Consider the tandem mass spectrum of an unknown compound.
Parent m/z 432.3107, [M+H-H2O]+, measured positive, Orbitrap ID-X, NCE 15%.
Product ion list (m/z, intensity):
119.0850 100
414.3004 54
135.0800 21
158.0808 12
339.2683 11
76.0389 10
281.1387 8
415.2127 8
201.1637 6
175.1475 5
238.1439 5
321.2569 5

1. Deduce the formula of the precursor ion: C26H42NO4+
2. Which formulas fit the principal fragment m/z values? 414.3004 C26H40NO3+; 339.2683 C24H35O+; 158.0808 C7H12NO3+; 135.0800 C9H11O+; 119.0850 C9H11+
3. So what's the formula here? C26H43NO5
4. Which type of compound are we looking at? Bile acids, alcohols and derivatives
5. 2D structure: CC12CCC3C(C(O)CC4CC(O)CCC43C)C1CCC2C(C)CCC(=O)NCC(=O)O
6. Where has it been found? Homo sapiens
